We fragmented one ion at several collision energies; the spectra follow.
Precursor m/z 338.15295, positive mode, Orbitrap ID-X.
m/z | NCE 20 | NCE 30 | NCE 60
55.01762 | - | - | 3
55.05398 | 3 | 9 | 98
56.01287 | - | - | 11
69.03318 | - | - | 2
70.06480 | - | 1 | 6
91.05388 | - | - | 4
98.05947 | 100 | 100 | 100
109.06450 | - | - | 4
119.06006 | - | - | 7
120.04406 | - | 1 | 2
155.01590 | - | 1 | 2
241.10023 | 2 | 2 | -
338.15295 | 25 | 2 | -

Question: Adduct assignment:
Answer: [M+H]+
Question: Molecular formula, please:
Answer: C16H23N3O3S
Question: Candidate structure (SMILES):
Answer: Cc1ccc(S(=O)(=O)N2CCN(C(=O)N3CCCC3)CC2)cc1
